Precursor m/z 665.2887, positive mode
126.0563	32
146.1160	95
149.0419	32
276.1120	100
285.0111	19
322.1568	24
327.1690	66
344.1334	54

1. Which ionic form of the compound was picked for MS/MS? [2M+Na]+
2. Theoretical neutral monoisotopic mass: 321.1489
3. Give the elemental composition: C16H20FN3O3
4. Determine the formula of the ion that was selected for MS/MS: C32H40F2N6NaO6+
5. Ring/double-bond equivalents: 8
6. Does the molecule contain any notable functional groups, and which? nitrile; urea; benzene ring; morpholine; aryl fluoride
7. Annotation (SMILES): CCOCC1CN(C(=O)NCc2ccc(C#N)c(F)c2)CCO1
8. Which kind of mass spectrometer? Bruker timsTOF Pro 2
9. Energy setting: 60 eV
10. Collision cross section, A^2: 234.7
